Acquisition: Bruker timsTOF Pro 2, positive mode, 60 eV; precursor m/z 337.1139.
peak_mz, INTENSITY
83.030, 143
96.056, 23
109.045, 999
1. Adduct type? [M+H]+
2. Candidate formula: C15H17FN4O2S
3. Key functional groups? sulfonamide; benzene ring; piperazine; pyrimidine; aryl fluoride
4. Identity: 2-{4-[(4-fluorophenyl)methanesulfonyl]piperazin-1-yl}pyrimidine
5. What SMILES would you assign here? c1cnc(N2CCN(S(=O)(=O)Cc3ccc(F)cc3)CC2)nc1
